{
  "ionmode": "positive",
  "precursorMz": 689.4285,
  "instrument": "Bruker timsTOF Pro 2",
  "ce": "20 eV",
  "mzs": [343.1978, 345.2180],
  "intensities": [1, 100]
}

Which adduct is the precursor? [2M+H]+
Neutral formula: C20H28N2O3
MS2 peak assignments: 345.2180 C20H29N2O3+
